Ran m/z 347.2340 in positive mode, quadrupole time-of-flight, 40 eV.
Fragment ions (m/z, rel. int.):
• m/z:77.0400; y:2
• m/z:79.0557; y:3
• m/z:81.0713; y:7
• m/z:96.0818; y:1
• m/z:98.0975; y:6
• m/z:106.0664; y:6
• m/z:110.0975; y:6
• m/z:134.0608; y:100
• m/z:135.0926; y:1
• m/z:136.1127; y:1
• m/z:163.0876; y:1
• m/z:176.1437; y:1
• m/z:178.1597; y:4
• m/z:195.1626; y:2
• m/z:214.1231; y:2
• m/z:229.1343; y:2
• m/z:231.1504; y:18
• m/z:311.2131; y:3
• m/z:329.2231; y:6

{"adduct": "[M+H]+", "neutral_mass": "346.2256", "precursor_ion": "C20H31N2O3+", "fragments": "231.1504 C14H19N2O+, 134.0608 C8H8NO+, 81.0713 C6H9+", "formula": "C20H30N2O3", "rdbe": "7", "groups": "amide, alcohol, tertiary amine, benzene ring", "smiles": "NC(=O)c1cccc(CN(CC2(O)CCCC2)CC2(O)CCCC2)c1"}
